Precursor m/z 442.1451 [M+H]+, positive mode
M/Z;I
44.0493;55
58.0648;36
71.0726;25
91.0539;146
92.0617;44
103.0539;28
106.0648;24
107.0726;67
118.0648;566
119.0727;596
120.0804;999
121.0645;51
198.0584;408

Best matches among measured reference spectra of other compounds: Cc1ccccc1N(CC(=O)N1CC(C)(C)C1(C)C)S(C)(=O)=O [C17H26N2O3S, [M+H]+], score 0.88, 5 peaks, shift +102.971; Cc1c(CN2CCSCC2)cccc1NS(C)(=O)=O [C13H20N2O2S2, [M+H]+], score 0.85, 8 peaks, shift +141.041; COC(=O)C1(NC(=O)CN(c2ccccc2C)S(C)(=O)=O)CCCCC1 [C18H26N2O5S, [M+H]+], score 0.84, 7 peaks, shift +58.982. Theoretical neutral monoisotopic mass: 441.1392. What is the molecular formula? C19H27N3O5S2. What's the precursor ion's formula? C19H28N3O5S2+. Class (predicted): Benzenoids > Benzene and substituted derivatives > Sulfanilides. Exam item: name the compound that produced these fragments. Dofetilide. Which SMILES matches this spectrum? CN(CCOc1ccc(NS(C)(=O)=O)cc1)CCc1ccc(NS(C)(=O)=O)cc1. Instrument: Orbitrap ID-X. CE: NCE 60%.
